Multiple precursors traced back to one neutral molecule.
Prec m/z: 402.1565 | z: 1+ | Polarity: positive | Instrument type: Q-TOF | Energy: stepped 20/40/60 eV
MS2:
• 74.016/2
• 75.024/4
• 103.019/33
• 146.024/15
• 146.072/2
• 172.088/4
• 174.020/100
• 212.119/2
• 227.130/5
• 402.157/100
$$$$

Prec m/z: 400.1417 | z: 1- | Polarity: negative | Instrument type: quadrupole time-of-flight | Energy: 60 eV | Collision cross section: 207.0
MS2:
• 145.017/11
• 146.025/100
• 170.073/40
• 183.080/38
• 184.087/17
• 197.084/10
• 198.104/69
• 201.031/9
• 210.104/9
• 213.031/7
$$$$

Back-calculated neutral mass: 401.1492 from 402.1565 as [M+H]+; 401.1490 from 400.1417 as [M-H]-.
formula	C22H19N5O3
fragments	from the [M-H]- precursor, 198.104 C12H12N3-, 197.084 C11H9N4-, 184.087 C11H10N3-, 170.073 C10H8N3-, 146.025 C8H4NO2-
smiles	C1(=O)NC(=O)c2cc(C(=O)N3CCC(c4nc(-c5ccccc5)n[nH]4)CC3)ccc21
